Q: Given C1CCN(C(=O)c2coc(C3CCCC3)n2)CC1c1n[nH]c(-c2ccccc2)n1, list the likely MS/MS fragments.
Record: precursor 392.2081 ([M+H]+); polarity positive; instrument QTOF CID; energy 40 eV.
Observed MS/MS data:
81.070  9%
136.076  14%
164.072  100%
212.119  64%
227.130  11%
238.098  7%
255.125  66%
392.208  41%
